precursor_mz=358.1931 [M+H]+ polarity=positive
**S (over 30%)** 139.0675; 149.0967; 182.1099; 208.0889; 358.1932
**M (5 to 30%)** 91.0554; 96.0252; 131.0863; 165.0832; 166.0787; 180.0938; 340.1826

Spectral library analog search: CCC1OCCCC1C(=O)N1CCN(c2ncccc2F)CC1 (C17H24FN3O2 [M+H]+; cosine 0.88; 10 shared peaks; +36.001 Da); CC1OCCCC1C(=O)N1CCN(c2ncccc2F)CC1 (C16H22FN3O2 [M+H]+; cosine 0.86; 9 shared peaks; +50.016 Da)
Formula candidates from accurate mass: C20H24FN3O2 (+1.6 ppm), C13H21F2N9O (+5.9 ppm), C15H33ClNO4P (+6.3 ppm), C17H28FN3O2S (-7.8 ppm); 48 CHNOPSFCl formulas within 10 ppm
From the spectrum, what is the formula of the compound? C20H24FN3O2
Fragment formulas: 208.0889 C10H11FN3O+, 182.1099 C9H13FN3+, 139.0675 C7H8FN2+
What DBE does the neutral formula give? 10
What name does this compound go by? 1-[4-(5-fluoropyridin-2-yl)piperazin-1-yl]-2-hydroxy-2-methyl-3-phenylbutan-1-one
Compound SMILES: C(=O)(N1CCN(c2ccc(F)cn2)CC1)C(C)(O)C(C)c1ccccc1
Instrument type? Bruker timsTOF Pro 2
Collision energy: 20/40/60 eV combined
Collision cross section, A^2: 181.4
